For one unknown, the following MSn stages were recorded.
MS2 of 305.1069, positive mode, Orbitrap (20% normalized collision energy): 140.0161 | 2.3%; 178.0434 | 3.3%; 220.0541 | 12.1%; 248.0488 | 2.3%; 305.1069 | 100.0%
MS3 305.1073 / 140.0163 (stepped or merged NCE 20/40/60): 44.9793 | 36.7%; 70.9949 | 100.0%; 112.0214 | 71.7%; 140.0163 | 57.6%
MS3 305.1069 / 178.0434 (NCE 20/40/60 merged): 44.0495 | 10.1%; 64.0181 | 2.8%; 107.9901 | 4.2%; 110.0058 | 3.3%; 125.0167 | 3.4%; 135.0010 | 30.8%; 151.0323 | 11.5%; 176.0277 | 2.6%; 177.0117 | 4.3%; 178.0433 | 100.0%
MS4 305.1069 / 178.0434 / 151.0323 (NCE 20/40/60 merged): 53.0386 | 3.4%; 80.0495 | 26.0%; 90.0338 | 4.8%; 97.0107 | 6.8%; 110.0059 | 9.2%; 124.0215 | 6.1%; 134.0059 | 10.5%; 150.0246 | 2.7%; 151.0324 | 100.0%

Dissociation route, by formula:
C14H17N4O2S+, minus C6H9NO2 gives C8H8N3S+, minus CHN gives C7H7N2S+
ADDUCT	[M+H]+
FORMULA	C14H16N4O2S
SMILES	O=C(NC1CC1)C1CN(c2ncnc3sccc23)CCO1
